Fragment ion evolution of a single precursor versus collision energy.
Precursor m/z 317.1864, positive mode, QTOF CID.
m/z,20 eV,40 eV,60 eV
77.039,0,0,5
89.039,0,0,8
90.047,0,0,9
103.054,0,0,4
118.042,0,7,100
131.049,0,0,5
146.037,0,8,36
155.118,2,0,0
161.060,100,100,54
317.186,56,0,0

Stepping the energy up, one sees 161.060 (C10H9O2+) lose its lead to 118.042 (C8H6O+).
{"adduct": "[M+H]+", "formula": "C18H24N2O3", "smiles": "COc1ccc2oc(CN3CCCC(C(=O)N(C)C)C3)cc2c1"}
